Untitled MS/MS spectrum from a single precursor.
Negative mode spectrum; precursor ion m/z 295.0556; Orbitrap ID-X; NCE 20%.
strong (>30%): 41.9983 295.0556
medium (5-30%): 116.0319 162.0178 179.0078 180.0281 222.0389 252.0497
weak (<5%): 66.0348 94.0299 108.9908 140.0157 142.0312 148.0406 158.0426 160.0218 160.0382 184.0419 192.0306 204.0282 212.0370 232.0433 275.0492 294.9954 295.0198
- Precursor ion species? [M-H]-
- Composition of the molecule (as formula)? C10H11F3N2O5
- Substructure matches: alcohol; pyrimidine; trifluoromethyl
- Structure, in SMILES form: O=c1[nH]c(=O)n(C2CC(O)C(CO)O2)cc1C(F)(F)F
- Name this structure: Trifluridine
